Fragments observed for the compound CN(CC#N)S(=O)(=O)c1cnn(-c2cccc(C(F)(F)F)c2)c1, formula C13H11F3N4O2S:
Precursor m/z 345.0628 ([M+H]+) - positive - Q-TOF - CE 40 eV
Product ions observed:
> 30 %: 172.0375	275.0099 [C10H6F3N2O2S+]. 5–30 %: 133.0450	183.0420	211.0483 [C10H6F3N2+]	212.0554. ≤ 5 %: 145.0267 [C7H4F3+]	163.0359	182.0341	185.0462	191.0419 [C10H5F2N2+]	277.0056.
CCS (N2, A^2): 173.7
